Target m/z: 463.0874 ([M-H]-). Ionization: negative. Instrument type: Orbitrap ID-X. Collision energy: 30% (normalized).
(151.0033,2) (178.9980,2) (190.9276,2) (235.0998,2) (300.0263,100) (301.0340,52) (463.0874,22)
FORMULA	C21H20O12
PRECURSOR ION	C21H19O12-
SMILES	O=c1c(OC2OC(CO)C(O)C(O)C2O)c(-c2ccc(O)c(O)c2)oc2cc(O)cc(O)c12
REPORTED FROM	Hypericum perforatum, Malus pumila and 1008 more
